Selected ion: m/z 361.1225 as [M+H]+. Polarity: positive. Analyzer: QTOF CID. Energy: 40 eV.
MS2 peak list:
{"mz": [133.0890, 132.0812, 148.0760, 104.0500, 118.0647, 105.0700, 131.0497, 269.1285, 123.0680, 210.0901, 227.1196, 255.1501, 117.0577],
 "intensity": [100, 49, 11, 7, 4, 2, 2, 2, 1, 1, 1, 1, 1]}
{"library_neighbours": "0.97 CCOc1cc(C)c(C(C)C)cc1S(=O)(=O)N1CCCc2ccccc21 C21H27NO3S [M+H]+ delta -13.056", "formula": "C18H20N2O4S", "groups": "amide; methoxy; aniline nitrogen; sulfonamide; benzene ring", "smiles": "COc1ccc(NC(C)=O)cc1S(=O)(=O)N1CCCc2ccccc21"}
